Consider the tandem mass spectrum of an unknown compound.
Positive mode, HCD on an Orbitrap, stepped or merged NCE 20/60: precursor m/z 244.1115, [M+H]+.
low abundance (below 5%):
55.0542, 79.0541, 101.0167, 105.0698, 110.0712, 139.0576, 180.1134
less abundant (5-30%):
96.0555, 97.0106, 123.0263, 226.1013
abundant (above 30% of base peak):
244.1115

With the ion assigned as [M+H]+, the free molecule has mass 244.1115 - 1.0073 = 243.1042.
9 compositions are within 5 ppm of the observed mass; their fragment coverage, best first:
C10H17N3O2S +0.3 ppm, 100%
C8H11F2N7 -0.7 ppm, 44%
C7H18FN3O3S -4.4 ppm, 28%
C18H13N -2.4 ppm, 20%
C8H19FNO4P +2.7 ppm, 20%
In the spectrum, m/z 123.0263 is attributed to C7H7S+ from C10H17N3O2S, which C8H11F2N7 cannot reproduce.
The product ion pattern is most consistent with C10H17N3O2S (mass error +0.3 ppm, RDBE 4).
Fragment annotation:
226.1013 C10H16N3OS+, loss of water (H2O)
123.0263 C7H7S+, loss of C3H11N3O2
110.0712 C5H8N3+, loss of C5H10O2S
105.0698 C8H9+, loss of C2H9N3O2S
97.0106 C5H5S+, loss of C5H13N3O2
96.0555 C4H6N3+, loss of C6H12O2S
79.0541 C6H7+, loss of C4H11N3O2S
Chemical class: Biotin and derivatives
Output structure NC1=NC2C(CSC2CCCCC(=O)O)N1, formula C10H17N3O2S.
